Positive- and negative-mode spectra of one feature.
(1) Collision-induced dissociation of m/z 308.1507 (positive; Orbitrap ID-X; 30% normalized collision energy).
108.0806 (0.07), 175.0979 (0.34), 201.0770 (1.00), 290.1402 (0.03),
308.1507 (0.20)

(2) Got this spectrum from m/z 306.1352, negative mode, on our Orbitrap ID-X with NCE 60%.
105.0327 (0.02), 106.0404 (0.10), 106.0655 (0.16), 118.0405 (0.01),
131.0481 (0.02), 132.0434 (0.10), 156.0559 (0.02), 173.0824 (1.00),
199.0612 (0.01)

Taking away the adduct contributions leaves 307.1434 from 308.1507 as [M+H]+, 307.1425 from 306.1352 as [M-H]-.
{"formula": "C17H17N5O", "fragments": "from the [M-H]- precursor, 173.0824 C9H9N4-, 132.0434 C6H4N4-, 106.0655 C7H8N-", "name": "3-{2-CYCLOPROPYL-[1,2,4]TRIAZOLO[1,5-A]PYRIDIN-8-YL}-1-(4-METHYLPHENYL)UREA", "smiles": "Cc1ccc(NC(=O)Nc2cccn3nc(C4CC4)nc23)cc1"}
